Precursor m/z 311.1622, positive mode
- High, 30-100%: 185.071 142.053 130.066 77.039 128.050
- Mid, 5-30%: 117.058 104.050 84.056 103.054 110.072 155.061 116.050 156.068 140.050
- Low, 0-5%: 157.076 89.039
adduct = [M+H]+
neutral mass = 310.1542
formula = C16H18N6O
fragments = 185.071 C11H9N2O+; 156.068 C10H8N2+; 155.061 C10H7N2+; 142.053 C9H6N2+; 128.050 C9H6N+; 110.072 C5H8N3+; 84.056 C3H6N3+; 77.039 C6H5+
diagnostic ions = 77.039 = phenyl
smiles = Cc1cn(-c2ccccc2)nc1C(=O)NC(C)c1nncn1C
instrument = Bruker timsTOF Pro 2
collision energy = 60 eV
ccs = 181.7
